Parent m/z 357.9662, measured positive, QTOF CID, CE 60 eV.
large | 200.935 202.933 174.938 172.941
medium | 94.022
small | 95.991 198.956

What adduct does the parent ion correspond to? [M+H]+. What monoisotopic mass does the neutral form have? 356.9583. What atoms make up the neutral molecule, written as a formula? C12H9BrFN3O2S. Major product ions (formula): 200.935 C7H3BrFO+, 172.941 C6H3BrF+, 94.022 C6H3F+. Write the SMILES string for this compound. N(C(=O)c1cc(Br)ccc1F)c1nc(CC(N)=O)cs1.
